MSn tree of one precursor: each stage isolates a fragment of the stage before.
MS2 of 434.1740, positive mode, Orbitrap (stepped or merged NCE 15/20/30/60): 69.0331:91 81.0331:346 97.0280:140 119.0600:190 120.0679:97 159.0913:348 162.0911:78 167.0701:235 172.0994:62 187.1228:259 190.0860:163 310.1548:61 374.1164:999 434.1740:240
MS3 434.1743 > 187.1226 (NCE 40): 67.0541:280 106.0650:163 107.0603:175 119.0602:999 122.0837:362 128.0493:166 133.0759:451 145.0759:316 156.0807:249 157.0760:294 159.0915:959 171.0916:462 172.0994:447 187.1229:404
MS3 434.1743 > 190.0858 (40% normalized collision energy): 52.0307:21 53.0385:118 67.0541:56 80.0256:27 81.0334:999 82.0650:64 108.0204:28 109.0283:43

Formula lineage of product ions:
C21H28N3O5S+ -(C9H13NO5S)-> C12H15N2+
C21H28N3O5S+ -(C10H16N2O3S)-> C11H12NO2+
- Ion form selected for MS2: [M+H]+
- Suggest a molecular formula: C21H27N3O5S
- Suggested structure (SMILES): CC(C)OCc1ccc(C(=O)N2CCC(N3c4ccccc4N(C)S3(=O)=O)CC2)o1
